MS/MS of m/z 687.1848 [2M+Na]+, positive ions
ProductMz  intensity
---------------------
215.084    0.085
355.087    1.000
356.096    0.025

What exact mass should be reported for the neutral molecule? 332.0977. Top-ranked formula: C12H20N4O3S2. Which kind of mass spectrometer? Bruker timsTOF Pro 2. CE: 40 eV. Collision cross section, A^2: 233.5.
